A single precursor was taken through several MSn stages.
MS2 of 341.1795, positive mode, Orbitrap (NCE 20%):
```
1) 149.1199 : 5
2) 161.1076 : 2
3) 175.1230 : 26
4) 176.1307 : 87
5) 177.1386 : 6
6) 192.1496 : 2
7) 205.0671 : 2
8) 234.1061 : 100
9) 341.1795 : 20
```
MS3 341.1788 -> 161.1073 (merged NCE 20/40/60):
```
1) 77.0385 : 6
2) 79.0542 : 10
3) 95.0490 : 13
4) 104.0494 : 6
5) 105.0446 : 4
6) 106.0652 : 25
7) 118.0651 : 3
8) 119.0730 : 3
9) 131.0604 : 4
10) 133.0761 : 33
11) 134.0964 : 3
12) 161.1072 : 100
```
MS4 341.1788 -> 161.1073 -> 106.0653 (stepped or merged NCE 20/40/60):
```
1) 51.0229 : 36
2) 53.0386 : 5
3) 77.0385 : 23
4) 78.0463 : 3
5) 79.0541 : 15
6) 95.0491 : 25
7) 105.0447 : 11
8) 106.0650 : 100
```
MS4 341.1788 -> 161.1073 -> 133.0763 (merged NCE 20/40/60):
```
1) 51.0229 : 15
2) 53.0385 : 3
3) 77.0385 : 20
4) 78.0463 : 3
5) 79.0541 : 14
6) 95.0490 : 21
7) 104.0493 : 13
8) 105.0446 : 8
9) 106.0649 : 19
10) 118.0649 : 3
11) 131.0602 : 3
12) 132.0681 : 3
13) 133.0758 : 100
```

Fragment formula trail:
C19H25N4S+ -(C9H12N2S)-> C10H13N2+ -(C3H5N)-> C7H8N+
C19H25N4S+ -(C9H12N2S)-> C10H13N2+ -(C2H4)-> C8H9N2+
1. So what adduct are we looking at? [M+H]+
2. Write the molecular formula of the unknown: C19H24N4S
3. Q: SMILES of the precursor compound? CCN(CC)c1ccc(C=NNC(=S)Nc2cccc(C)c2)cc1
